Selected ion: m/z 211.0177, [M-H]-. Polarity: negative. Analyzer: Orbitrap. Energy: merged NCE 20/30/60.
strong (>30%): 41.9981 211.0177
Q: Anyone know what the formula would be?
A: C8H8N2O3S
Q: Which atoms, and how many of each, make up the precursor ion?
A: C8H7N2O3S-
Q: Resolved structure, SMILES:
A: O=C1CN(c2ccccc2)S(=O)(=O)N1
Q: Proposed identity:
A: PTP1B-IN-1
